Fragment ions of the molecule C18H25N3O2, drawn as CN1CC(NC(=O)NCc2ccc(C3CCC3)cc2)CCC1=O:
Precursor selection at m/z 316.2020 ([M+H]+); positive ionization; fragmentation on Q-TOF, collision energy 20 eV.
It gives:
98.0610/2 (C5H8NO+); 112.0764/11 (C6H10NO+); 117.0708/12 (C9H9+); 129.1032/51 (C6H13N2O+); 145.1019/100 (C11H13+); 172.1090/3 (C7H14N3O2+); 285.1606/5 (C17H21N2O2+); 316.2029/36 (C18H26N3O2+)
CCS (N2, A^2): 179.9
